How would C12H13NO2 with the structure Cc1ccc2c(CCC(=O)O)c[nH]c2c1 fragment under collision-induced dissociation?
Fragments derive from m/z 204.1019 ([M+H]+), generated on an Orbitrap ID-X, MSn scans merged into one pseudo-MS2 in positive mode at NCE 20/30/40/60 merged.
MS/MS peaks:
data:
- mz: 55.0178
  abundance: 73
  ann: "C3H3O+"
- mz: 63.0228
  abundance: 23
- mz: 65.0385
  abundance: 36
- mz: 89.0385
  abundance: 37
- mz: 91.0542
  abundance: 188
- mz: 102.0463
  abundance: 24
- mz: 115.0542
  abundance: 150
  ann: "C9H7+"
- mz: 117.0572
  abundance: 26
  ann: "C8H7N+"
- mz: 117.0699
  abundance: 22
- mz: 129.0573
  abundance: 32
  ann: "C9H7N+"
- mz: 142.0651
  abundance: 67
  ann: "C10H8N+"
- mz: 143.0730
  abundance: 193
  ann: "C10H9N+"
- mz: 144.0807
  abundance: 1000
  ann: "C10H10N+"
- mz: 186.0914
  abundance: 54
  ann: "C12H12NO+"
- mz: 204.1010
  abundance: 40
  ann: "C12H14NO2+"
